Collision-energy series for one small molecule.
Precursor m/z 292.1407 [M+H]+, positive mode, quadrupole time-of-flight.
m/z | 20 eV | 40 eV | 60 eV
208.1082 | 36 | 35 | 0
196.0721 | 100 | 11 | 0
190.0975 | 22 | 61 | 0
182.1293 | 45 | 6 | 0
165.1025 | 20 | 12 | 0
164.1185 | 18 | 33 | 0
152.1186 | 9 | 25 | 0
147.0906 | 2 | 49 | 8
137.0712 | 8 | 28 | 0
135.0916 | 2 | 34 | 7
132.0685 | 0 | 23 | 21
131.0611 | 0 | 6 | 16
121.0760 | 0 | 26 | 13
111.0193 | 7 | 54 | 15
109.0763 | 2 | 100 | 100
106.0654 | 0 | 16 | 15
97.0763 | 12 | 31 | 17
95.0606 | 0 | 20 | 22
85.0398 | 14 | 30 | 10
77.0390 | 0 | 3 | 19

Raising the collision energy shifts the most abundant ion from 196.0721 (C8H10N3O3+) to 109.0763 (C6H9N2+).
Question: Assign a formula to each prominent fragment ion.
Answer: 208.1082 C10H14N3O2+, 196.0721 C8H10N3O3+, 190.0975 C10H12N3O+, 182.1293 C9H16N3O+, 165.1025 C9H13N2O+, 164.1185 C9H14N3+, 152.1186 C8H14N3+, 147.0906 C9H11N2+
Question: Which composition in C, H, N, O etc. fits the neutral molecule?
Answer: C13H17N5O3
Question: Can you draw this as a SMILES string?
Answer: Cc1c(C2OCCC2NC(=O)Nc2ccon2)cnn1C
